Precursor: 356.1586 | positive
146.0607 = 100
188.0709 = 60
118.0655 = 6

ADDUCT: [M+H]+
CANDIDATE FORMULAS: C20H22FN3S (-1.5 ppm), C17H20F3N3O2 (+1.6 ppm), C14H29NO5S2 (+7.3 ppm), C14H24F3N3O2S (-7.9 ppm), C15H28F2NO2PS (-9.3 ppm); 62 CHNOPSFCl formulas within 10 ppm
FORMULA: C17H20F3N3O2
PRECURSOR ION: C17H21F3N3O2+
GROUPS: amide; primary amine; benzene ring; piperidine; trifluoromethyl
NAME: 1-{5-[5-amino-2-(trifluoromethyl)piperidine-1-carbonyl]-2,3-dihydro-1H-indol-1-yl}ethan-1-one
SMILES: CC(=O)N1CCc2cc(C(=O)N3CC(N)CCC3C(F)(F)F)ccc21
INSTRUMENT: Bruker timsTOF Pro 2
COLLISION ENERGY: 40 eV
CCS: 181.7
